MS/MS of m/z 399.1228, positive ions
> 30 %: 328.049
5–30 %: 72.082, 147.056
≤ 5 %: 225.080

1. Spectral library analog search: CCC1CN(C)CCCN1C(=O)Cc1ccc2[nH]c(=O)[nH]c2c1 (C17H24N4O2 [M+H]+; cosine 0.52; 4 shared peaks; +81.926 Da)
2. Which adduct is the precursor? [M+H]+
3. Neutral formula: C20H19ClN4O3
4. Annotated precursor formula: C20H20ClN4O3+
5. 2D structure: O=C(Cn1c(=O)[nH]c2ccccc21)Nc1ccc(Cl)cc1C(=O)N1CCCC1
6. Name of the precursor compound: N-[4-chloro-2-(pyrrolidine-1-carbonyl)phenyl]-2-(2-oxo-2,3-dihydro-1H-1,3-benzodiazol-1-yl)acetamide
7. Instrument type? Bruker timsTOF Pro 2
8. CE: 20 eV
9. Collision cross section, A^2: 190.6
